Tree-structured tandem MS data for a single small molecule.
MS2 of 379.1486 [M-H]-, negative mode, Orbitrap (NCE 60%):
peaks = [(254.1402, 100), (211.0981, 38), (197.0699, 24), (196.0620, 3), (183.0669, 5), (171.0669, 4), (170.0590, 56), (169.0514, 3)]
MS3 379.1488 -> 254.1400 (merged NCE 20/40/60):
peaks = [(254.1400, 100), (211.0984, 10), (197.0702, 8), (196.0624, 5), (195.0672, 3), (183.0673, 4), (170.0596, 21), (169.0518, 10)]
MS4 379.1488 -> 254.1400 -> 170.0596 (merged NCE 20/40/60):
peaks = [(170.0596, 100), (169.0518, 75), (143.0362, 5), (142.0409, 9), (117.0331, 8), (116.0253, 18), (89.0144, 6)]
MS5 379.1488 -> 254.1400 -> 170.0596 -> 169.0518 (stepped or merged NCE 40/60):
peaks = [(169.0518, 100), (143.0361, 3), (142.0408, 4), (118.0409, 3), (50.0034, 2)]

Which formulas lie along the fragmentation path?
C17H18F3N6O- -(C3H2F3NO)-> C14H16N5- -(C5H10N)-> C9H6N4- -(H)-> C9H5N4-
Top-ranked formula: C17H19F3N6O. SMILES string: CCC1CN(C(=O)NCC(F)(F)F)CC1c1cnc2cnc3[nH]ccc3n12. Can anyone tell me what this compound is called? Upadacitinib.
